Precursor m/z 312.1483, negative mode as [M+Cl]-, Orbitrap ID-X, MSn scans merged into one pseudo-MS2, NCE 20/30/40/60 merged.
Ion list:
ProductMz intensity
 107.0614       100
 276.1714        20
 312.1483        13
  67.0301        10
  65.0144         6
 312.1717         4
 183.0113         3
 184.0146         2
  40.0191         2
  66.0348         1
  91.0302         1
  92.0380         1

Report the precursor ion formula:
C15H23ClN3O2-
What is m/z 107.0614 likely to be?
C6H7N2-
Neutral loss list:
ClH (hydrogen chloride) to 276.1714
What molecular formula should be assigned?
C15H23N3O2
Rings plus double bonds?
6
List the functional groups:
urea, pyridine
Enter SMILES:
CC1(C)CC(NC(=O)Nc2ccnc(C)c2)C(C)(C)O1
